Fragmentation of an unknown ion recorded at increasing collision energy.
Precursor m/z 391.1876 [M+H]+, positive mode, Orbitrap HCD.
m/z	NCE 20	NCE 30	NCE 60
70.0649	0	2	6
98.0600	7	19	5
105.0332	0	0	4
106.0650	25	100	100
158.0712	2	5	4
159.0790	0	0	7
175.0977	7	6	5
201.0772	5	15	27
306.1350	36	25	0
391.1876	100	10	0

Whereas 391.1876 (C21H23N6O2+) is the most intense fragment under gentle conditions, 106.0650 (C7H8N+) prevails under harsh ones.
1. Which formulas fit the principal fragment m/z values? 306.1350 C17H16N5O+; 201.0772 C10H9N4O+; 106.0650 C7H8N+; 98.0600 C5H8NO+
2. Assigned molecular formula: C21H22N6O2
3. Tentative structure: C(NC(=O)Nc1ccc(CN2CCCC2=O)cc1)c1ccc(-n2ccnc2)nc1
